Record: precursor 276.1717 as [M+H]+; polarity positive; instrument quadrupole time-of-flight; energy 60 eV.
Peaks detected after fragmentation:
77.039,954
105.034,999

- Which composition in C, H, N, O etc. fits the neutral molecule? C15H21N3O2
- What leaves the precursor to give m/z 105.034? C8H17N3O
- What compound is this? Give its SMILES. NCCCNC(=O)C1CCCN1C(=O)c1ccccc1
